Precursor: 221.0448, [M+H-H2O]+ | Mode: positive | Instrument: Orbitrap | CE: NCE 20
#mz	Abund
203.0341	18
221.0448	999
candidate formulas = C11H10O6 (+1.5 ppm), C9H10ClF3N2 (-1.6 ppm), C8H11FO7 (-3.3 ppm), C12H6N4O2 (-4.1 ppm); 9 CHNOPSFCl formulas within 5 ppm
formula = C11H10O6
smiles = COc1cc2c(c(O)c1C(=O)O)C(=O)OCC2
